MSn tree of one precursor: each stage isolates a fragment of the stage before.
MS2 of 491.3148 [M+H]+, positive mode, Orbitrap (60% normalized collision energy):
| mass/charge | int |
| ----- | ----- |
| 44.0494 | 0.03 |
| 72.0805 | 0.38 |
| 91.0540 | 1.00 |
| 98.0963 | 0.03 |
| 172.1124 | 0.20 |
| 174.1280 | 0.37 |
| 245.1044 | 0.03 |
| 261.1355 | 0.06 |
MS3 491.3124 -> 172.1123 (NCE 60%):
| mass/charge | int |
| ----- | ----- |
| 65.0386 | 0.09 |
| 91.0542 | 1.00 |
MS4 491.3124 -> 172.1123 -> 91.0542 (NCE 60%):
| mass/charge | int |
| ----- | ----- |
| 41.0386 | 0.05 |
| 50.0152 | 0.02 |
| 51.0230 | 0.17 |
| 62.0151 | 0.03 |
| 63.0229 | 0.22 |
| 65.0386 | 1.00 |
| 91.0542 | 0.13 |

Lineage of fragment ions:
C28H39N6O2+ -(C16H25N5O2)-> C12H14N+ -(C5H7N)-> C7H7+
FORMULA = C28H38N6O2
CLASS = Organoheterocyclic compounds > Piperidines > Benzylpiperidines
SMILES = C1(Nc2nc(N3CCCN(C)CC3)nc3cc(OC)c(OC)cc23)CCN(Cc2ccccc2)CC1
